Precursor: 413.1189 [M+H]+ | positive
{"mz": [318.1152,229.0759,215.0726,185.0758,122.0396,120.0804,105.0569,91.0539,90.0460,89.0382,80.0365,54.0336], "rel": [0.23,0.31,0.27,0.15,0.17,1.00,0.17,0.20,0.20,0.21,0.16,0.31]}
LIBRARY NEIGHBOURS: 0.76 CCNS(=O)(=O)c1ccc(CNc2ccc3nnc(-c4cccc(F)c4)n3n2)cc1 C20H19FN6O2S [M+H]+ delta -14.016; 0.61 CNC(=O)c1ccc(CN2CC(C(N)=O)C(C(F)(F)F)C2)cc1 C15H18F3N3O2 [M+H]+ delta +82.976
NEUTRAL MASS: 412.1118
CANDIDATE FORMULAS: C19H17FN6O2S (-0.4 ppm), C20H25ClO5S (+1.2 ppm), C16H23F3N2O3S2 (+3.4 ppm), C11H21F4N4O6P (-4.5 ppm); 115 CHNOPSFCl formulas within 5 ppm
FORMULA: C19H17FN6O2S
FRAGMENTS: 318.1152 C18H13FN5+, 215.0726 C11H8FN4+, 91.0539 C7H7+, 89.0382 C7H5+
SMILES: CNS(=O)(=O)c1ccc(CNc2ccc3nnc(-c4ccccc4F)n3n2)cc1
INSTRUMENT: Orbitrap ID-X
COLLISION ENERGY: NCE 60%
